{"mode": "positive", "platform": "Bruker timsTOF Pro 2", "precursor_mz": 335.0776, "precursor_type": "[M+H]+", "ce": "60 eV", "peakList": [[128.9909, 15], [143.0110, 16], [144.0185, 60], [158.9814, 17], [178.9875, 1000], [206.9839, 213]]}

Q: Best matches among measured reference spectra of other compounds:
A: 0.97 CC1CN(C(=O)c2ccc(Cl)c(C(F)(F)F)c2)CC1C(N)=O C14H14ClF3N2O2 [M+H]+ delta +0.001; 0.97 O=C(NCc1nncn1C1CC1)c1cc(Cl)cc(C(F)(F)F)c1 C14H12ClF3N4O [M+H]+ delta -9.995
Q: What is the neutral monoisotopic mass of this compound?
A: 334.0696
Q: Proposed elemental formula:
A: C14H14ClF3N2O2
Q: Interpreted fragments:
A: 206.9839 C8H3ClF3O+; 178.9875 C7H3ClF3+; 144.0185 C7H3F3+
Q: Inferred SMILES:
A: CC1(CNC(=O)c2ccc(Cl)c(C(F)(F)F)c2)CCC(=O)N1
Q: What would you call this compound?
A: 4-chloro-N-[(2-methyl-5-oxopyrrolidin-2-yl)methyl]-3-(trifluoromethyl)benzamide
